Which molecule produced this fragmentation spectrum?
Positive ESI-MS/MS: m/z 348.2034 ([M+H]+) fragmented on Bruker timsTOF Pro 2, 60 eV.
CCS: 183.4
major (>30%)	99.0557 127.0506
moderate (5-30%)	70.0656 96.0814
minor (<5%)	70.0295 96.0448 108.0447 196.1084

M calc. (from [M+H]+): 348.2034 - 1.0073 = 347.1961 Da
Neutral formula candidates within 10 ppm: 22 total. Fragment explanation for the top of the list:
C17H25N5O3 +1.1 ppm, 100%
C14H26FN5O4 -2.2 ppm, 100%
C12H26ClN9O +3.6 ppm, 100%
C15H30N3O4P -3.7 ppm, 100%
Tie-break: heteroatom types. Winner C17H25N5O3 (+1.1 ppm, RDBE 8); runner-up C14H26FN5O4 needs more element kinds.
What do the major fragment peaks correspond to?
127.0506 C5H7N2O2+, loss of C12H19N3O
99.0557 C4H7N2O+, loss of C13H19N3O2
96.0814 C6H10N+, loss of C11H16N4O3
70.0656 C4H8N+, loss of C13H18N4O3; pyrrolinium (proline/pyrrolidine immonium)
For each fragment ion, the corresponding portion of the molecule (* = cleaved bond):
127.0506 *CCN1C(=O)CNC1=O
96.0814 *CCN1CCC(*)C1
70.0656 *C1CCN(*)C1
We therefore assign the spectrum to CN(C)Cc1cc(OC2CCN(CCN3C(=O)CNC3=O)C2)ccn1, a compound of formula C17H25N5O3.
